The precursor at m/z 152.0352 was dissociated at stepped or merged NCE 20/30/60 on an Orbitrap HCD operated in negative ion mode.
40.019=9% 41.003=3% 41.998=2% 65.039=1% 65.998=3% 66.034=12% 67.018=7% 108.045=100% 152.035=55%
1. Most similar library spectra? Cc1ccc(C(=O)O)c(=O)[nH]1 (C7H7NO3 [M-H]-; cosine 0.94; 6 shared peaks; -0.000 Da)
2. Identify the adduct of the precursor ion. [M-H]-
3. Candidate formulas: C5H9F2NS (+0.7 ppm), C7H7NO3 (-0.8 ppm)
4. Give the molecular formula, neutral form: C7H7NO3
5. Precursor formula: C7H6NO3-
6. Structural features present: carboxylic acid, phenol, aniline nitrogen, benzene ring
7. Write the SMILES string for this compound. Nc1ccc(C(=O)O)c(O)c1
8. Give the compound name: 4-Aminosalicylic acid
